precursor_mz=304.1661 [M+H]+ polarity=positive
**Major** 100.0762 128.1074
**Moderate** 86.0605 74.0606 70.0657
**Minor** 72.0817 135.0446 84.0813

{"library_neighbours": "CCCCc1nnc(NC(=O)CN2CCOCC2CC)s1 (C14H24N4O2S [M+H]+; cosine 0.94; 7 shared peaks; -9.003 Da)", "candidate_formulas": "C16H21N3O3 (+1.8 ppm), C14H26NO4P (-3.7 ppm), C11H22ClN7O (+4.6 ppm), C9H18FN9O2 (+6.8 ppm), C16H24ClF2N (+7.6 ppm); 20 CHNOPSFCl formulas within 10 ppm", "formula": "C16H21N3O3", "precursor_ion": "C16H22N3O3+", "diagnostic_ions": "100.0762 = methylene-morpholinium", "smiles": "CCC1COCCN1Cc1nnc(-c2ccccc2OC)o1", "instrument": "Bruker timsTOF Pro 2", "collision_energy": "60 eV", "ccs": "177.0"}
